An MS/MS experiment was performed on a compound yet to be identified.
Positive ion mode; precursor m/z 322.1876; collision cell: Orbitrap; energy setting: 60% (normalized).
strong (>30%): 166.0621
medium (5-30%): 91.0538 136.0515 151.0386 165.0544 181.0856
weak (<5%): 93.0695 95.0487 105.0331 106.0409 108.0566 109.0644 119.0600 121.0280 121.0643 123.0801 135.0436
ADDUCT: [M+H]+
NEUTRAL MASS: 321.1801
FORMULA: C15H23N5O3
GROUPS: methoxy, benzene ring
SMILES: C(CC)Cn1nnnc1NCc1ccc(OC)c(OC)c1OC
